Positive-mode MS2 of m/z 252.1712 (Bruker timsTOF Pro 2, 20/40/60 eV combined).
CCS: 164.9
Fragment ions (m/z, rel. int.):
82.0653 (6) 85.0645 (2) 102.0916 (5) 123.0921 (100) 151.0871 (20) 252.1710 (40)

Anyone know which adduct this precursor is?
[M+H]+
Give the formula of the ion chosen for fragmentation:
C13H22N3O2+
What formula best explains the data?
C13H21N3O2
Groups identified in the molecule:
amide; pyrazole
Give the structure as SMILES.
Cc1nn(C)c(C)c1CC(=O)NCC1CCCO1
